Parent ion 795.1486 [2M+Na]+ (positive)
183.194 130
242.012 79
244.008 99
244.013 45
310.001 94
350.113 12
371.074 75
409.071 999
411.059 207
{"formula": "C17H20Cl2N2O4", "smiles": "C(NC(=O)C1CCCN1C(=O)c1cc(Cl)cc(Cl)c1)C(CC)C(=O)O", "name": "2-({[1-(3,5-dichlorobenzoyl)pyrrolidin-2-yl]formamido}methyl)butanoic acid", "instrument": "Bruker timsTOF Pro 2", "collision_energy": "60 eV", "ccs": "269.6"}
